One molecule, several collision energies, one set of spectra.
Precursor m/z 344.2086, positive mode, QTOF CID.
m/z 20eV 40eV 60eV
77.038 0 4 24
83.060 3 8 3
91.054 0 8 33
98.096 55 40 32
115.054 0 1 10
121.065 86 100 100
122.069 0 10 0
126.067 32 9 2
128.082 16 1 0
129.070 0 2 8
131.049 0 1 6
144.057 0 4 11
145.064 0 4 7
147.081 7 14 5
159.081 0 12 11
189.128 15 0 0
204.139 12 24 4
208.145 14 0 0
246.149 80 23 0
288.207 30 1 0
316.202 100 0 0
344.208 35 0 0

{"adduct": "[M+H]+", "fragments": "246.149 C15H20NO2+, 204.139 C13H18NO+, 189.128 C13H17O+, 159.081 C11H11O+, 147.081 C10H11O+, 121.065 C8H9O+, 98.096 C6H12N+, 91.054 C7H7+", "formula": "C18H25N5O2", "smiles": "CCc1nnnn1CC(=O)N1CCCCCC1c1ccc(OC)cc1"}
